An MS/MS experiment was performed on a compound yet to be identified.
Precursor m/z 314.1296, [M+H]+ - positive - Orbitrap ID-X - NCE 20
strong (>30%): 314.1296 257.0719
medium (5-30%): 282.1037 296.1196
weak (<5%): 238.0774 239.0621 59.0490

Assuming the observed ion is [M+H]+, M is 314.1296 - 1.0073 = 313.1223 Da.
Accurate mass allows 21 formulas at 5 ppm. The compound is C17H16FN3O2 (-1.1 ppm, 11 rings plus double bonds).
Assign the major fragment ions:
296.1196 C17H15FN3O+, loss of water (H2O)
282.1037 C16H13FN3O+, loss of methanol (CH4O)
239.0621 C14H8FN2O+, loss of C3H9NO
238.0774 C14H9FN3+, loss of C3H8O2
Proposed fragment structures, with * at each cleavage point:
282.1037 *CCNC(=O)c1nc2ccccn2c1-c1ccc(F)cc1
239.0621 *C(=O)c1nc2ccccn2c1-c1ccc(F)cc1
Result: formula C17H16FN3O2, SMILES COCCNC(=O)c1nc2ccccn2c1-c1ccc(F)cc1
